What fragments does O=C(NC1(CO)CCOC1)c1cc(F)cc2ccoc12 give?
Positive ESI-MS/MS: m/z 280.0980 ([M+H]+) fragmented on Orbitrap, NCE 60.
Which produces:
HIGH, above 30% of base peak	163.019
MID, 5-30%	107.029,109.044,135.024
LOW, below 5%	55.054,71.049,83.049,125.039,153.034,162.035
